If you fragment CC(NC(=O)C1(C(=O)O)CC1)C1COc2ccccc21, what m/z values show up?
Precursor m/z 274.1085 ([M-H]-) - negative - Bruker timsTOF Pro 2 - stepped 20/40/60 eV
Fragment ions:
274.109 <46.4> [C15H16NO4-]  230.119 <27.0> [C14H16NO2-]  145.066 <4.2> [C10H9O-]  133.066 <2.5> [C9H9O-]  119.050 <16.4> [C8H7O-]  117.035 <2.3> [C8H5O-]  93.035 <3.8> [C6H5O-]  84.046 <100.0> [C4H6NO-]
CCS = 168.1
